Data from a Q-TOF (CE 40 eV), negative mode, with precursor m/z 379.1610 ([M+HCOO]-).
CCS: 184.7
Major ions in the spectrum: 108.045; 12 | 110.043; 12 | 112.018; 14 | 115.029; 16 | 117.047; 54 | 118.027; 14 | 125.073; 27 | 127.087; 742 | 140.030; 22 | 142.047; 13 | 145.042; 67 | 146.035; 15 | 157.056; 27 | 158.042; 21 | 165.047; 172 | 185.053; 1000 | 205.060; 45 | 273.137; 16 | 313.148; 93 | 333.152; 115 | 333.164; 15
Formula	C14H21F3N4O2
Precursor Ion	C15H22F3N4O4-
Smiles	CCN1CCN(C(=O)NCC23CNCC2(C(F)(F)F)C3)CC1=O
